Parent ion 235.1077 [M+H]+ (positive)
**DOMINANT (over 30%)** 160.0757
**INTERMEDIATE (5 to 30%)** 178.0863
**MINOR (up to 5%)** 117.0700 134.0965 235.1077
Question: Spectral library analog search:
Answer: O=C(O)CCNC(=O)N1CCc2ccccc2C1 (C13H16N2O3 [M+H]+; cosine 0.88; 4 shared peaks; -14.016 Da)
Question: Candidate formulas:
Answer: C12H14N2O3 (-0.1 ppm), C10H16F2N2S (+0.8 ppm), C7H15ClN6O (+3.6 ppm), C6H15N6O2P (+4.3 ppm), C9H15FN2O4 (-5.0 ppm)
Question: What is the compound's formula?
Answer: C12H14N2O3
Question: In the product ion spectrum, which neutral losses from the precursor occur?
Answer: C2H5NO2 (glycine) to 160.0757
Question: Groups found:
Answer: carboxylic acid, urea, benzene ring
Question: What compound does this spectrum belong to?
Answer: 2-[(1,2,3,4-tetrahydroisoquinoline-2-carbonyl)amino]acetic acid
Question: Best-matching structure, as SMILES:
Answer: O=C(O)CNC(=O)N1CCc2ccccc2C1
Question: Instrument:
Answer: Orbitrap ID-X
Question: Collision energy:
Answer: 20% (normalized)
